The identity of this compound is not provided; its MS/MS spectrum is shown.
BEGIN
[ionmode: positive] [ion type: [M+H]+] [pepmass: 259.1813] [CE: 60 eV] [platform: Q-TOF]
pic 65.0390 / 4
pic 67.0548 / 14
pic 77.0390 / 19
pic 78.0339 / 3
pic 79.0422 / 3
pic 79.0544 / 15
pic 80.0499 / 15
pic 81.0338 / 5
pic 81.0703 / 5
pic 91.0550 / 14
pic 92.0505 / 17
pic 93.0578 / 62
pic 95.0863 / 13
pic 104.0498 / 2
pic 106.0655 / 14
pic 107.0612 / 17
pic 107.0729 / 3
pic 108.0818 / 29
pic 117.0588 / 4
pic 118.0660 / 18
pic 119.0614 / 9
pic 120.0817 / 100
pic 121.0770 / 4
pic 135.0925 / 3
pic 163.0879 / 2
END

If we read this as [M+H]+, the neutral should be 259.1813 - 1.0073 = 258.1740 Da.
8 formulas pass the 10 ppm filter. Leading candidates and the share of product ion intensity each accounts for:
C16H22N2O +3.1 ppm, 99%
C6H20F2N8O +4.7 ppm, 59%
C9H19FN8 +9.1 ppm, 90%
Note: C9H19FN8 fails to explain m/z 163.0879, but C16H22N2O accounts for it as C9H11N2O+.
On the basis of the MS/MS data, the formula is C16H22N2O (+3.1 ppm; 7 rings and double bonds).
Interpretation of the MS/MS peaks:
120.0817 C8H10N+, loss of C8H13NO
118.0660 C8H8N+, loss of C8H15NO
108.0818 C7H10N+, loss of C9H13NO
107.0612 C6H7N2+, loss of C10H16O
93.0578 C6H7N+, loss of C10H16NO
92.0505 C6H6N+, loss of C10H17NO
80.0499 C5H6N+, loss of C11H17NO
79.0544 C6H7+, loss of C10H16N2O
77.0390 C6H5+, loss of C10H18N2O
Parts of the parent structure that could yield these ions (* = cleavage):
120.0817 *Cc1ccncc1CC
118.0660 *Cc1ccncc1CC
108.0818 *c1ccncc1CC
107.0612 *NCc1ccncc1*
Compound: CCc1cnccc1CNC(=O)C1C2CCCCC21; Formula: C16H22N2O
